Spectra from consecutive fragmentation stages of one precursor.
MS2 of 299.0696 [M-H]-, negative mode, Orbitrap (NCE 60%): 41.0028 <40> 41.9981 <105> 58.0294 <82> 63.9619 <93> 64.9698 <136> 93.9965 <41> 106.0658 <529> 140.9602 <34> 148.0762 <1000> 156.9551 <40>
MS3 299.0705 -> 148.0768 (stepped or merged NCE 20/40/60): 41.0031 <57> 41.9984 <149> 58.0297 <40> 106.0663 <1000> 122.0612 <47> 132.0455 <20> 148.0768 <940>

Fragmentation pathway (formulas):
C12H15N2O5S- -(C3H5NO4S)-> C9H10NO-
Question: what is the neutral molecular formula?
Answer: C12H16N2O5S
Question: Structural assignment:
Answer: CC(=O)Nc1ccc(C)c(S(=O)(=O)N(C)CC(=O)O)c1
